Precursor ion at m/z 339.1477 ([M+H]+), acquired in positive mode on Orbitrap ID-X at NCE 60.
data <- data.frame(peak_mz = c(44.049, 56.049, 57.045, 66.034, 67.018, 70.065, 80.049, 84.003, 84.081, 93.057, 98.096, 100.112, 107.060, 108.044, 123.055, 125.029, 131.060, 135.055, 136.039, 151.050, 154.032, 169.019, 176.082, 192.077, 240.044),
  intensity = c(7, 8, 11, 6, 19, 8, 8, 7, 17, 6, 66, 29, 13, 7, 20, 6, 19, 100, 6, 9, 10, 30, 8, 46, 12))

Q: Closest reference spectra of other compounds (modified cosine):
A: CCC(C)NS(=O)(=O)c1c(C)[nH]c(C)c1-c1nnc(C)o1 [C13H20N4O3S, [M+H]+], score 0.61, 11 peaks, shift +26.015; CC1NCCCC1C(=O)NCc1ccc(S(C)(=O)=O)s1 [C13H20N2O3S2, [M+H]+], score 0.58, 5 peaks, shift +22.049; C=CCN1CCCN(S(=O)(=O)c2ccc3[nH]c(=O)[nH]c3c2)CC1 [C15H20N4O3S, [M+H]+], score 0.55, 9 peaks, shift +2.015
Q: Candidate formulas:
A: C18H18F4N2 (-0.6 ppm), C10H22F4N4O2S (+1.4 ppm), C14H26O7S (+1.5 ppm), C15H22N4O3S (-2.5 ppm), C13H16F2N8O (-3.2 ppm); 23 CHNOPSFCl formulas within 5 ppm
Q: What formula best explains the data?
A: C15H22N4O3S
Q: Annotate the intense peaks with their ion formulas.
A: 169.019 C7H7NO2S+; 100.112 C6H14N+; 98.096 C6H12N+
Q: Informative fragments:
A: 84.081 = tetrahydropyridinium (piperidine type)
Q: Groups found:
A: sulfonamide; piperidine
Q: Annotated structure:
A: Cc1nnc(-c2c(C)[nH]c(C)c2S(=O)(=O)N2CCCC(C)C2)o1
Q: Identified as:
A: 1-{[2,5-dimethyl-4-(5-methyl-1,3,4-oxadiazol-2-yl)-1H-pyrrol-3-yl]sulfonyl}-3-methylpiperidine
